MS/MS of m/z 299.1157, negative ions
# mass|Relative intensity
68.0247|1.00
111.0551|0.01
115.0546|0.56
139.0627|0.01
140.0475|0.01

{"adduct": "[M-H]-", "neutral_mass": "300.1222", "formula": "C15H16N4O3", "smiles": "O=C(CCn1ccnn1)NC1CC(C(=O)O)c2ccccc21", "instrument": "Bruker timsTOF Pro 2", "collision_energy": "60 eV", "ccs": "176.5"}
